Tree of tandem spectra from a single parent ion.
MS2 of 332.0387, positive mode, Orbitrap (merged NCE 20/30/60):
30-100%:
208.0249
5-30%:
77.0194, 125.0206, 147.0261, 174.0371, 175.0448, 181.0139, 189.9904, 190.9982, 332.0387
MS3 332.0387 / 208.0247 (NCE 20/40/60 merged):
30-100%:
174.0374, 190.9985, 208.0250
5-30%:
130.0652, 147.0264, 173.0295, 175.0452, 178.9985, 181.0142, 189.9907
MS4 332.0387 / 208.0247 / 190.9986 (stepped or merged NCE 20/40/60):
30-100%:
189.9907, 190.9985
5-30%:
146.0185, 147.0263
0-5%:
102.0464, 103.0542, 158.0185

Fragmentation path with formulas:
C14H13F3NOS2+, minus C4H3F3O gives C10H10NS2+, minus H3N gives C10H7S2+
Adduct	[M+H-H2O]+
Formula	C14H14F3NO2S2
Smiles	O=C(CCC(F)(F)F)NCC(O)c1ccc(-c2ccsc2)s1
